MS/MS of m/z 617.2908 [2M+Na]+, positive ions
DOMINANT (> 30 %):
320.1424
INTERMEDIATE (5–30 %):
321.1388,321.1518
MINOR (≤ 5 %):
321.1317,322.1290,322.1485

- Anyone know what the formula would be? C14H23N3O2S
- MS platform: Bruker timsTOF Pro 2
- CE: 40 eV
- CCS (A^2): 255.5
